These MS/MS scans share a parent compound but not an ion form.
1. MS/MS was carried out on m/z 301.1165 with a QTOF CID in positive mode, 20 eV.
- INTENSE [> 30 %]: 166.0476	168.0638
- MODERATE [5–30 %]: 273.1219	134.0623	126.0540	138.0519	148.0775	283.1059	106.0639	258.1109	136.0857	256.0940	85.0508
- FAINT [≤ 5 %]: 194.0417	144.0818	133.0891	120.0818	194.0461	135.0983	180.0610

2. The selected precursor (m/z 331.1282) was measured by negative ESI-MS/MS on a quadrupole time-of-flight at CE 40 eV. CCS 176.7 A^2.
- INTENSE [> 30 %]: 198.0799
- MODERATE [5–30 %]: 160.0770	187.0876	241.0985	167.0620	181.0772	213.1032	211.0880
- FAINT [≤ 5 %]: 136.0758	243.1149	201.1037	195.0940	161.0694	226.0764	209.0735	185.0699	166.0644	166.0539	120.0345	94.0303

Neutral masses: 332.1354 from 301.1165 as [M+H-CH3OH]+, 332.1355 from 331.1282 as [M-H]-.
1. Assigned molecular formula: C15H19F3N2O3
2. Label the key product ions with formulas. from the [M+H-CH3OH]+ precursor, 273.1219 C13H16F3N2O+, 168.0638 C6H9F3NO+, 166.0476 C6H7F3NO+, 138.0519 C5H7F3N+, 126.0540 C6H8NO2+
3. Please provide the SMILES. COCc1cccc(NC(=O)C2COCCN2CC(F)(F)F)c1
